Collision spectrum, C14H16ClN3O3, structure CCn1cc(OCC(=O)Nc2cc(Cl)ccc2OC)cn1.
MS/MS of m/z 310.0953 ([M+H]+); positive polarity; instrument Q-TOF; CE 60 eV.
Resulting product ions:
5 to 30%: m/z 148.0404 [C8H6NO2+] 138.0113 [C7H5ClN+] 127.0190 126.9953 [C6H4ClO+] 125.0717 [C6H9N2O+] 113.0729 [C5H9N2O+] 107.0735 [C7H9N+] 106.0658 [C7H8N+] 104.0500 [C7H6N+] 97.0408 [C4H5N2O+] 93.0577 [C6H7N+] 85.0401 [C3H5N2O+]
over 30%: m/z 154.0066 [C7H5ClNO+] 142.0062 [C6H5ClNO+] 133.0530 114.0115 [C5H5ClN+]
Ion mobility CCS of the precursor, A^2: 179.9
